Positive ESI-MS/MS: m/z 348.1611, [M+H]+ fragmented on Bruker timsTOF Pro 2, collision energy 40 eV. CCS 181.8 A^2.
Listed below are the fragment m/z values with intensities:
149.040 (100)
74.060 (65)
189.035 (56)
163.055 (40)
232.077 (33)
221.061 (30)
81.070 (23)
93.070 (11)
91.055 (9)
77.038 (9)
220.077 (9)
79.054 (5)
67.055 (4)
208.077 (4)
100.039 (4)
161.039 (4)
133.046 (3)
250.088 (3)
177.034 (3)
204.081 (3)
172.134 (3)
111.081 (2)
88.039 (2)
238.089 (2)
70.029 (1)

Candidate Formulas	C19H22FNO4 (+1.5 ppm), C16H23F2NO5 (-1.7 ppm), C16H22N5O2P (+7.8 ppm); 53 CHNOPSFCl formulas within 10 ppm
Formula	C19H22FNO4
Fragments	232.077 C13H11FNO2+; 221.061 C12H10FO3+; 189.035 C11H6FO2+; 149.040 C9H6FO+; 74.060 C3H8NO+
Smiles	O=C(Cc1coc2cc(F)ccc12)N1CCOC2(CCOCC2)CC1
